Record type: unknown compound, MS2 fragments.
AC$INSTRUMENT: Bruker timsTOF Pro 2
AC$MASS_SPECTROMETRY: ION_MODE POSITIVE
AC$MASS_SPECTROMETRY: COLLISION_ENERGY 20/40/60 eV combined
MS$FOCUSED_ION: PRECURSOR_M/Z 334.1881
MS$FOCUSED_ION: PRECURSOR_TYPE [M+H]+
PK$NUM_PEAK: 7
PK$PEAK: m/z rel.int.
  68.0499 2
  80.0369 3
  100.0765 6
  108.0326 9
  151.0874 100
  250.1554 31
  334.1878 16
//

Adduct [M+H]+ -> M = 334.1881 - 1.0073 = 333.1808 Da
Even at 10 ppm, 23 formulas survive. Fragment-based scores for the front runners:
C16H23N5O3 +2.2 ppm, 100%
C11H24ClN9O +4.8 ppm, 100%
C10H24N9O2P +5.3 ppm, 100%
C11H21F2N9O -8.7 ppm, 100%
C14H22F3N5O +9.5 ppm, 100%
Tie-break: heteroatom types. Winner C16H23N5O3 (+2.2 ppm, RDBE 8); runner-up C11H24ClN9O needs more element kinds.
Main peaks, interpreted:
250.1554 C13H20N3O2+, loss of C3H4N2O
151.0874 C8H11N2O+, loss of C8H13N3O2
100.0765 C5H10NO+, loss of C11H14N4O2
80.0369 C4H4N2+, loss of C12H20N3O3
Substructure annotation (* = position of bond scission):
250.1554 *C1CC(OC)CN1C(=O)c1cc(CC(C)C)n[nH]1
151.0874 *C(=O)c1cc(CC(C)C)n[nH]1
100.0765 *C1CC(OC)CN1*
80.0369 *Cc1cc(*)[nH]n1
Assigned: 5-[(2R,4R)-4-methoxy-1-[3-(2-methylpropyl)-1H-pyrazole-5-carbonyl]pyrrolidin-2-yl]-3-methyl-1,2,4-oxadiazole / C16H23N5O3 / COC1CC(c2nc(C)no2)N(C(=O)c2cc(CC(C)C)n[nH]2)C1
The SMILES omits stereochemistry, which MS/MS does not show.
